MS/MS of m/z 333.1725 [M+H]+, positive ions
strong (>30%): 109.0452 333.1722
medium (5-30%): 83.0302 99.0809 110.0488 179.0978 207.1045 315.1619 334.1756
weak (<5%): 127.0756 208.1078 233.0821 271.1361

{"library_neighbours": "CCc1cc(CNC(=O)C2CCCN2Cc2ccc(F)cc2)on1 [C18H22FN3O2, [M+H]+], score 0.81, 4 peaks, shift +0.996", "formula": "C17H21FN4O2", "fragments": "315.1619 C17H20FN4O+; 271.1361 C15H16FN4+; 207.1045 C10H12FN4+; 109.0452 C7H6F+; 99.0809 C6H11O+", "neutral_losses": "H2O (water) to 315.1619", "diagnostic_ions": "109.0452 = fluorobenzyl", "smiles": "C(=O)(Nc1nnn(Cc2ccccc2F)c1C)C1CCCOC1C", "instrument": "Bruker timsTOF Pro 2", "collision_energy": "stepped 20/40/60 eV", "ccs": "178.2"}
